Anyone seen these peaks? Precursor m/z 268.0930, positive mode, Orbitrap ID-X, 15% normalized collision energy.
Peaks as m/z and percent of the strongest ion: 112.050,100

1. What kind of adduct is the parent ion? [M+H]+
2. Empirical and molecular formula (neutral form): C11H13N3O5
3. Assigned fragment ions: 112.050 C4H6N3O+
4. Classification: Nucleosides, nucleotides, and analogues > Pyrimidine nucleosides
5. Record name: ethynylcytidine
6. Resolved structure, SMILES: C#CC1(O)C(CO)OC(n2ccc(N)nc2=O)C1O
